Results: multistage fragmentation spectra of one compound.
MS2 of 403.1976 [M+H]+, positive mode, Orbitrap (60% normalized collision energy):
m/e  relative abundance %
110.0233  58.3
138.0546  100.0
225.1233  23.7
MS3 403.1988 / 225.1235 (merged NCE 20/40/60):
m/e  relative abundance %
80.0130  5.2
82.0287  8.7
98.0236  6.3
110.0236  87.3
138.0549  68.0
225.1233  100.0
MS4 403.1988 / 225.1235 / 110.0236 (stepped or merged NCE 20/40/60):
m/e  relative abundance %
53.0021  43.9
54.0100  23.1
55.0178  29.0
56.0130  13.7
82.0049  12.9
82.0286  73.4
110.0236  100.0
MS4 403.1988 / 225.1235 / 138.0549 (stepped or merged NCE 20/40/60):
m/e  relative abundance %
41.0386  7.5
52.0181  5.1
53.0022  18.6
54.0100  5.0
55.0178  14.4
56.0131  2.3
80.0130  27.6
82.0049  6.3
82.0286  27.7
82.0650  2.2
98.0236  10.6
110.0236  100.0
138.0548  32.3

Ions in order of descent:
C20H27N4O5+, minus C9H10N2O2 gives C11H17N2O3+, minus C6H13NO gives C5H4NO2+
C20H27N4O5+, minus C9H10N2O2 gives C11H17N2O3+, minus C4H9NO gives C7H8NO2+
Which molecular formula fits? C20H26N4O5
Structural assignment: Cc1cc(N2CC34C=CC(O3)C(C(=O)NCCCN3CCOCC3)C4C2=O)no1
